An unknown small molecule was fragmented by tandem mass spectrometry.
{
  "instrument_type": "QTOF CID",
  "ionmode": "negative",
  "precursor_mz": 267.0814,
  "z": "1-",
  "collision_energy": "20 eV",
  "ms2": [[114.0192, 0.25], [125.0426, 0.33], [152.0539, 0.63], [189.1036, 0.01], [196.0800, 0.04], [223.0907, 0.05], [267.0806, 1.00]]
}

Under [M-H]-, neutral M equals 267.0814 + 1.0073 = 268.0887 Da.
Filtering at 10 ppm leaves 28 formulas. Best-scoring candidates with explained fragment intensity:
C12H16N2O3S +1.9 ppm, 100%
C9H17FN2O4S -2.3 ppm, 92%
C10H18F2N2S2 +2.7 ppm, 92%
C12H16N2O3S explains m/z 223.0907 as C11H15N2OS-, a fragment for which C10H18F2N2S2 has no subformula.
Assigned: C12H16N2O3S; ppm error +1.9; rings + double bonds 6.
Proposed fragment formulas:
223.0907 C11H15N2OS-, loss of carbon dioxide (CO2)
152.0539 C8H10NS-, loss of C4H5NO3
114.0192 C4H4NO3-, loss of C8H11NS
Which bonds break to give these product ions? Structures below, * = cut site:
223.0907 *C(C)NC(=O)c1scnc1C1CCCC1
152.0539 *c1scnc1C1CCCC1
114.0192 *C(=O)NC(C)C(=O)O
With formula C12H16N2O3S, the structure that explains the spectrum is C1(c2ncsc2C(=O)NC(C)C(=O)O)CCCC1.
